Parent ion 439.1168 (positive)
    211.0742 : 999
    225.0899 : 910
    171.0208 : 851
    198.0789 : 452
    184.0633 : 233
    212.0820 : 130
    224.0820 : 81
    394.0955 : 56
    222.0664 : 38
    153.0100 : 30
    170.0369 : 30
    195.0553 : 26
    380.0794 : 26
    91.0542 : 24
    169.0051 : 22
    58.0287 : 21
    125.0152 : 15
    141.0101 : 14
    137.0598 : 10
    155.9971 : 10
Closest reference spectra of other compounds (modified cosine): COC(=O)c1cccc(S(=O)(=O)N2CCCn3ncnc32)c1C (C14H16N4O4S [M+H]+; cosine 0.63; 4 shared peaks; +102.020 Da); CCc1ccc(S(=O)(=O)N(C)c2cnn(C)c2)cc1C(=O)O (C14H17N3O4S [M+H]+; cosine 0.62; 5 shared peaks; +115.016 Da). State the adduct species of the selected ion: [M+H]+. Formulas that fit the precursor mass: C22H19ClN4O4 (+0.1 ppm), C17H20Cl2N8O2 (+2.0 ppm), C28H22OS2 (-3.8 ppm); 144 CHNOPSFCl formulas within 5 ppm. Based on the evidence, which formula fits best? C22H19ClN4O4. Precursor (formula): C22H20ClN4O4+. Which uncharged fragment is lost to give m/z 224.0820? C9H10ClNO3. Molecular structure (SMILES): COc1cc(CNc2cccc(-c3nc4ncccc4o3)c2)cc(Cl)c1OCC(N)=O. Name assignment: 2-{2-chloro-6-methoxy-4-[(3-[1,3]oxazolo[4,5-b]pyridin-2-ylanilino)methyl]phenoxy}acetamide. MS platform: Orbitrap ID-X. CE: NCE 60%.
